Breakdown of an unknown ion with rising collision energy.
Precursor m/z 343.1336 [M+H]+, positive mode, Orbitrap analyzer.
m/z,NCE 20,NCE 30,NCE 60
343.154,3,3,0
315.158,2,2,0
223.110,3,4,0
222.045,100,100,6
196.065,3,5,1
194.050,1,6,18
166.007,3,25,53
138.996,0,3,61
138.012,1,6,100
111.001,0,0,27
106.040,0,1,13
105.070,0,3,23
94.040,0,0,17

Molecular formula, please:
C16H18N6OS
Write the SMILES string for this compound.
CCn1nnc2c(SCC(=O)NCCc3ccccc3)ncnc21
